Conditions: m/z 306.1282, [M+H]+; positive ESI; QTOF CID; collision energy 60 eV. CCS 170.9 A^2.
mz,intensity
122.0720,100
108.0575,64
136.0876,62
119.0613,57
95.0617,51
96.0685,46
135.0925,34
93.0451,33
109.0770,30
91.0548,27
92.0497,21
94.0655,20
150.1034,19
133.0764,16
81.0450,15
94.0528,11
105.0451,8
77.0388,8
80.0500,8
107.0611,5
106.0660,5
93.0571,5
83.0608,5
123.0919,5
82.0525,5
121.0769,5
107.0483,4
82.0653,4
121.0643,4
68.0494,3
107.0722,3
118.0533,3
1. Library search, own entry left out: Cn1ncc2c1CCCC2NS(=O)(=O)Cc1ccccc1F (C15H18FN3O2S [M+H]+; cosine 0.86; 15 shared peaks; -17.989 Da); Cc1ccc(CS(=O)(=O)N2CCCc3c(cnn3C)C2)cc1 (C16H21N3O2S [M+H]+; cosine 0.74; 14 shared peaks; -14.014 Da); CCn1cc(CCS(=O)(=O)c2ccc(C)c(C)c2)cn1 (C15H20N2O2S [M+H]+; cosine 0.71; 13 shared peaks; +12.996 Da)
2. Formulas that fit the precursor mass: C14H24ClNO2S (-2.3 ppm), C15H19N3O2S (+3.7 ppm), C7H15F4N7O2 (-4.6 ppm), C8H22ClFN5O2P (+8.4 ppm); 42 CHNOPSFCl formulas within 10 ppm
3. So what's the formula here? C15H19N3O2S
4. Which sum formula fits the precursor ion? C15H20N3O2S+
5. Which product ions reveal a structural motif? 91.0548 = benzyl/tropylium
6. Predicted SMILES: Cn1cc2c(n1)CCCC2NS(=O)(=O)Cc1ccccc1
